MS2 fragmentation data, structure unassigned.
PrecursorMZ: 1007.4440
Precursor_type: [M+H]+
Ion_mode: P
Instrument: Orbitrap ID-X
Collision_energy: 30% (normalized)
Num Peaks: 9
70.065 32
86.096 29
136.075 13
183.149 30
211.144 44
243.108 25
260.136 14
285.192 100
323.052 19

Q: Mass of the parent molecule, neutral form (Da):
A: 1006.4365
Q: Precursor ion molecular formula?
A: C43H67N12O12S2+
Q: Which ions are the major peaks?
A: 285.192 C13H25N4O3+, 136.075 C8H10NO+, 86.096 C5H12N+, 70.065 C4H8N+
Q: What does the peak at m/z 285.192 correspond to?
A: C13H25N4O3+
Q: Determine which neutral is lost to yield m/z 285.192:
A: C30H42N8O9S2
Q: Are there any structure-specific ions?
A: 136.075 = tyrosine immonium, 86.096 = leucine/isoleucine immonium, 70.065 = pyrrolinium (proline/pyrrolidine immonium)
Q: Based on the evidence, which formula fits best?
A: C43H66N12O12S2
Q: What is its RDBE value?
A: 17
Q: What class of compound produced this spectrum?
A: Carboxylic acids and derivatives / Amino acids, peptides, and analogues
Q: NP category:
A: Amino acids and Peptides / Oligopeptides
Q: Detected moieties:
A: amide; lactam; phenol; primary amine; benzene ring; pyrrolidine
Q: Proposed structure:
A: CCC(C)C1NC(=O)C(Cc2ccc(O)cc2)NC(=O)C(N)CSSCC(C(=O)N2CCCC2C(=O)NC(CC(C)C)C(=O)NCC(N)=O)NC(=O)C(CC(N)=O)NC(=O)C(CCC(N)=O)NC1=O
Q: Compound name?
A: oxystin
